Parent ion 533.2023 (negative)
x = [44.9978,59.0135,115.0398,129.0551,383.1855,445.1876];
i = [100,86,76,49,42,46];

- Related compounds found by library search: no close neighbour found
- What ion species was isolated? [M+HCOO]-
- Formula: C26H32O9
- Main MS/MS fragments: 445.1876 C24H29O8-; 129.0551 C6H9O3-; 115.0398 C5H7O3-; 59.0135 C2H3O2-; 44.9978 CHO2-
- Superclass/class: Triterpenoids
- NP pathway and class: Terpenoids / Triterpenoids
- Structure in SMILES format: CC1(C)OC(=O)CC(O)C2(C)C1CC(=O)C1(C)C2C(O)CC2(C)C(c3ccoc3)OC(=O)C3OC321
- Where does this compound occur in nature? Clausena excavata
- Instrument: Orbitrap ID-X
- Which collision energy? NCE 30%
